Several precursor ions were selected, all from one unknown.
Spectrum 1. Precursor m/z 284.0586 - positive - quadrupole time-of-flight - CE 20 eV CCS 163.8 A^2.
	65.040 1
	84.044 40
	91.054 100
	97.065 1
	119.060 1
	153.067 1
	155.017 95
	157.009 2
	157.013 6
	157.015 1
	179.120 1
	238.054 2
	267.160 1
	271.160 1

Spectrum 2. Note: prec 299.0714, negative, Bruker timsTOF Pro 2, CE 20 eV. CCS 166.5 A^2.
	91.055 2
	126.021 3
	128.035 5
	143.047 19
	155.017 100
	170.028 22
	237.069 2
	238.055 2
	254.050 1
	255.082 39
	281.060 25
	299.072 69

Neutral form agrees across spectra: 300.0779 from 284.0586 as [M+H-NH3]+; 300.0787 from 299.0714 as [M-H]-.
{"formula": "C12H16N2O5S", "fragments": "from the [M+H-NH3]+ precursor, 155.017 C7H7O2S+; 91.054 C7H7+; 84.044 C4H6NO+", "smiles": "Cc1ccc(S(=O)(=O)NC(CCC(N)=O)C(=O)O)cc1"}
